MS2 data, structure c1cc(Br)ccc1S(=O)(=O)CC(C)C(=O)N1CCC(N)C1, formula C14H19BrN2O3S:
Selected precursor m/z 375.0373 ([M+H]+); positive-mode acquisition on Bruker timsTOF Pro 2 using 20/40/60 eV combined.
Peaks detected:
strong (>30%): 202.9165 375.0367
medium (5-30%): 70.0663 87.0929 155.1187 174.9218
weak (<5%): 96.0036 154.9496
